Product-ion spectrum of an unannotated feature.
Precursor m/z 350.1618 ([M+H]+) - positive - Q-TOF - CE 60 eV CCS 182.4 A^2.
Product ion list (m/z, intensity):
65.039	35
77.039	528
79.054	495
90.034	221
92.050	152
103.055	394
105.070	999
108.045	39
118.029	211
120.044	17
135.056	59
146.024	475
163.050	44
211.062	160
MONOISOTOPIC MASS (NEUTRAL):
349.1539
Precursor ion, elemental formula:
C19H20N5O2+
Q: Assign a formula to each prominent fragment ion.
146.024 C8H4NO2+, 105.070 C8H9+, 103.055 C8H7+, 79.054 C6H7+, 77.039 C6H5+
Give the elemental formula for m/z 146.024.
C8H4NO2+
Neutral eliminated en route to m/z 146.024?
C11H16N4
Any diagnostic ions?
77.039 = phenyl
What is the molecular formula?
C19H19N5O2
IHD?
13
Predicted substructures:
amide; urea; benzene ring; pyrazole
Suggested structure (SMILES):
NC(=O)Nc1cccc(C(=O)Nc2ccnn2CCc2ccccc2)c1
Molecule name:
3-(carbamoylamino)-N-[1-(2-phenylethyl)-1H-pyrazol-5-yl]benzamide
